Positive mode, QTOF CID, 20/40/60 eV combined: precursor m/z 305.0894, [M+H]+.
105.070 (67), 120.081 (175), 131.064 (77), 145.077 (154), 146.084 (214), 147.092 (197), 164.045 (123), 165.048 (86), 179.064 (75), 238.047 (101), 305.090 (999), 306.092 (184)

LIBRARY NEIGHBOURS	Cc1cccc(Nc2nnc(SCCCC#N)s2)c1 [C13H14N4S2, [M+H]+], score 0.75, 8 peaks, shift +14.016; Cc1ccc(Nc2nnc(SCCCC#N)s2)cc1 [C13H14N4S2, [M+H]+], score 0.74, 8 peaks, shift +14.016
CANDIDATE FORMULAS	C14H16N4S2 (+1.6 ppm), C13H21ClN2S2 (-4.4 ppm), C6H12F4N8S (-6.8 ppm), C16H14F2N2S (-8.1 ppm); 64 CHNOPSFCl formulas within 10 ppm
FORMULA	C14H16N4S2
FRAGMENTS	238.047 C10H12N3S2+, 120.081 C8H10N+, 105.070 C8H9+
SMILES	Cc1cccc(Nc2nnc(SCCCC#N)s2)c1C
